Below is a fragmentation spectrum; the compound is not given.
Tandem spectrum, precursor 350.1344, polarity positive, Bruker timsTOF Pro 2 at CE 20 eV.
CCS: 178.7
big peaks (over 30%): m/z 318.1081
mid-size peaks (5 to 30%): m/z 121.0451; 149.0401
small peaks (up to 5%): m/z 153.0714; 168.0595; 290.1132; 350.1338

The [M+H]+ assignment implies a neutral mass of 350.1344 - 1.0073 = 349.1271 Da.
With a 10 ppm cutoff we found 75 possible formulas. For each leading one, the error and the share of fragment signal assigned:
C11H20ClN7O4 +1.7 ppm, 100%
C10H20N7O5P +2.2 ppm, 100%
C17H20FN3O2S +3.1 ppm, 100%
C11H20ClN7O4 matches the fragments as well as C17H20FN3O2S; still, the formula is C17H20FN3O2S (+3.1 ppm, RDBE 9).
Which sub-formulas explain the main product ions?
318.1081 C16H17FN3OS+, loss of methanol (CH4O)
149.0401 C9H6FO+, loss of C8H15N3OS
121.0451 C8H6F+, loss of C9H15N3O2S
These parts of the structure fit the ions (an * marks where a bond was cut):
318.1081 *C(C)(C(=O)N1CCN(c2nccs2)CC1)c1ccccc1F
149.0401 *C(=O)C(*)(C)c1ccccc1F
121.0451 *C(*)(C)c1ccccc1F
Which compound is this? 2-(2-fluorophenyl)-2-methoxy-1-[4-(1,3-thiazol-2-yl)piperazin-1-yl]propan-1-one, C17H20FN3O2S, SMILES COC(C)(C(=O)N1CCN(c2nccs2)CC1)c1ccccc1F.
